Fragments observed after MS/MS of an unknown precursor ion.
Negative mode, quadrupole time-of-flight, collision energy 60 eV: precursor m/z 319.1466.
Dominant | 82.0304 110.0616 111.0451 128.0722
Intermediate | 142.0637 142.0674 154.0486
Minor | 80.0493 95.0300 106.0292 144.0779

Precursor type [M-H]-; M(neutral) = 319.1466 + 1.0073 = 320.1539 Da.
Mass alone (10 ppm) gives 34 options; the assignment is C17H21FN2O3, error +0.8 ppm, RDBE 8.
Explaining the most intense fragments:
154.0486 C7H8NO3-, loss of C10H12FN
128.0722 C6H10NO2-, loss of C11H10FNO
111.0451 C6H7O2-, loss of C11H13FN2O
110.0616 C6H8NO-, loss of C11H12FNO2
82.0304 C4H4NO-, loss of C13H16FNO2
Observed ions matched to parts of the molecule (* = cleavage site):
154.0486 *C(=O)NC1CCC(C(=O)O)C1
128.0722 *NC1CCC(C(=O)O)C1
111.0451 *C1CCC(C(=O)O)C1
This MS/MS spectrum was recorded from O=C(O)C1CCC(NC(=O)N2CCC(c3ccccc3F)C2)C1, which has the formula C17H21FN2O3.
